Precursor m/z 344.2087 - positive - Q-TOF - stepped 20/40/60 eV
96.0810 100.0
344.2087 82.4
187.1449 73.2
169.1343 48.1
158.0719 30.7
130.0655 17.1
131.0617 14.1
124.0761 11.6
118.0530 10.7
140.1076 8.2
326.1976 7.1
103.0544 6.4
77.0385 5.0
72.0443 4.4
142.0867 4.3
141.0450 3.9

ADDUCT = [M+H]+
NEUTRAL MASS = 343.2008
FORMULA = C18H25N5O2
SMILES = CN(C)C(=O)CC1(O)CCCN(Cc2c[nH]nc2-c2cccnc2)C1
